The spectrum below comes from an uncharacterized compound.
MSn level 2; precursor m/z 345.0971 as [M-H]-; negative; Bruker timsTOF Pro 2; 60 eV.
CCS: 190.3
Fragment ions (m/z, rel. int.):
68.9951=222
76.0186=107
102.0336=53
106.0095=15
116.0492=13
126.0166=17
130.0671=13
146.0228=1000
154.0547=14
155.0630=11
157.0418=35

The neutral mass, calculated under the [M-H]- assumption, is 345.0971 + 1.0073 = 346.1044 Da.
Taking C17H13F3N4O from the 94 candidates at 10 ppm (+0.7 ppm error, RDBE 12).
Taking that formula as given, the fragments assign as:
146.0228 C6H3F3N-, loss of C11H9N3O
76.0186 C5H2N-, loss of C12H10F3N3O
68.9951 CF3-, loss of C16H12N4O
Matched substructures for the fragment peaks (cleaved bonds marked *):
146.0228 *c1ccc(C(F)(F)F)nc1
76.0186 *c1ccc(*)nc1
68.9951 *C(F)(F)F
Structure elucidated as n1cc(C(=O)Nc2cnn(-c3ccccc3)c2C)ccc1C(F)(F)F; its formula is C17H13F3N4O.
